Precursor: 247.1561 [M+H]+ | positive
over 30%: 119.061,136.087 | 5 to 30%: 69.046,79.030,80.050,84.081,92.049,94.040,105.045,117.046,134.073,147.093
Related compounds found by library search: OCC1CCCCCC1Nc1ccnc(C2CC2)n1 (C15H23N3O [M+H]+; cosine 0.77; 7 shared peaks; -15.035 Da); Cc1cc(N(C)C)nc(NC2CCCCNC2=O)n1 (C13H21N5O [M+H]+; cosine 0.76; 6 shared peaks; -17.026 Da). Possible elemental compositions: C13H18N4O (+3.1 ppm), C11H23N2O2P (-3.6 ppm), C12H23ClN2O (-4.3 ppm), C13H26S2 (+5.0 ppm); 7 CHNOPSFCl formulas within 10 ppm. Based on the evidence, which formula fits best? C13H18N4O. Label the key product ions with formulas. 147.093 C9H11N2+, 136.087 C7H10N3+, 119.061 C7H7N2+, 105.045 C6H5N2+, 92.049 C6H6N+, 84.081 C5H10N+, 80.050 C5H6N+, 69.046 C3H5N2+. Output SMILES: C1(C)NC(=O)CCC1Nc1ccnc(C2CC2)n1. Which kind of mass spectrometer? Bruker timsTOF Pro 2. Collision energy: 60 eV. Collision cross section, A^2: 163.7.
